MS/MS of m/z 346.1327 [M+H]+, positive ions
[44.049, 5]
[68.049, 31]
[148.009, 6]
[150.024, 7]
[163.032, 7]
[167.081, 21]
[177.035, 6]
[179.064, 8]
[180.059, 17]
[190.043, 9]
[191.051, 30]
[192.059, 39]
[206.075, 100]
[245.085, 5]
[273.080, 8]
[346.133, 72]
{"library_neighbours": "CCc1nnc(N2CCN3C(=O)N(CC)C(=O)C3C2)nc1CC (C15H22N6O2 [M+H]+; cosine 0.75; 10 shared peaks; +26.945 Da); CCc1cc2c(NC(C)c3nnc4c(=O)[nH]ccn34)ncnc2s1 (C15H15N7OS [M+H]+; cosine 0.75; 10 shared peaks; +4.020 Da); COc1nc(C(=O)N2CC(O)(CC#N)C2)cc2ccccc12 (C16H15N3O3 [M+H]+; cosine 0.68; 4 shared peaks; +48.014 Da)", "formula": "C16H19N5O2S", "fragments": "273.080 C13H13N4OS+, 206.075 C10H12N3S+, 192.059 C9H10N3S+, 191.051 C9H9N3S+, 190.043 C9H8N3S+, 180.059 C8H10N3S+, 167.081 C8H11N2O2+, 68.049 C4H6N+", "smiles": "CCc1cc2c(N3CCN4C(=O)N(CC)C(=O)C4C3)ncnc2s1", "instrument": "Orbitrap ID-X, MSn scans merged into one pseudo-MS2", "collision_energy": "merged NCE 20/40/45/60"}
